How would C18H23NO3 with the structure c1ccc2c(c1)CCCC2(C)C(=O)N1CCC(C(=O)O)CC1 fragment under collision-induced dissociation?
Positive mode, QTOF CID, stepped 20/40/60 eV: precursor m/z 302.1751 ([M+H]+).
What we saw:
84.082, 2 <C5H10N+>
91.055, 9 <C7H7+>
105.071, 6 <C8H9+>
112.076, 3 <C6H10NO+>
115.055, 5 <C9H7+>
116.062, 2 <C9H8+>
117.071, 16 <C9H9+>
128.064, 2 <C10H8+>
129.071, 3 <C10H9+>
143.086, 3 <C11H11+>
145.102, 100 <C11H13+>
302.176, 37 <C18H24NO3+>
CCS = 169.1
